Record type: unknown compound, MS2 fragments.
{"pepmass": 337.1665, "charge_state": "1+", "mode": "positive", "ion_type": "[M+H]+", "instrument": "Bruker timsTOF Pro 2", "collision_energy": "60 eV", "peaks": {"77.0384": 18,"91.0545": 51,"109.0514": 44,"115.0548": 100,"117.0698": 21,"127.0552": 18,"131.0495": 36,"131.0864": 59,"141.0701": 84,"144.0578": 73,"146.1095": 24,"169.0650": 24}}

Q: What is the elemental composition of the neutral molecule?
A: C19H20N4O2
Q: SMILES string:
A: CC(C)n1cc(C#N)c(NC(=O)C2CC23CCOc2ccccc23)n1
